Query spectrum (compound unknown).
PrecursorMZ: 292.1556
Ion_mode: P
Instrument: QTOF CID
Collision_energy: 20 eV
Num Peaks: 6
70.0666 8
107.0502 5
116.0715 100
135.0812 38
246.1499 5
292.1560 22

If [M+H]+ is correct, the neutral compound is 292.1556 - 1.0073 = 291.1483 Da.
At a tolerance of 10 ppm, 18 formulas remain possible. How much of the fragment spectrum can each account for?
C9H21N7O2S +2.0 ppm, 95%
C16H21NO4 +4.3 ppm, 95%
C10H22N5O3P +7.9 ppm, 95%
C11H19F2N5O2 -8.1 ppm, 95%
C9H18FN7O3 +9.6 ppm, 95%
Rather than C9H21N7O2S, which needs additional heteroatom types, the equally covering C16H21NO4 is selected (+4.3 ppm, RDBE 7).
Peak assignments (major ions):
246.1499 C15H20NO2+, loss of formic acid (or H2O + CO) (CH2O2)
135.0812 C9H11O+, loss of C7H11NO3
116.0715 C5H10NO2+, loss of C11H12O2
107.0502 C7H7O+, loss of C9H15NO3; hydroxybenzyl
70.0666 C4H8N+, loss of C12H14O4; pyrrolinium (proline/pyrrolidine immonium)
Substructure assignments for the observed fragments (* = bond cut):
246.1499 *C1CCCN1C(=O)CCc1ccc(OCC)cc1
135.0812 *Cc1ccc(OCC)cc1
116.0715 *N1CCCC1C(=O)O
70.0666 *C1CCCN1*
Match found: C16H21NO4 / CCOc1ccc(CCC(=O)N2CCCC2C(=O)O)cc1
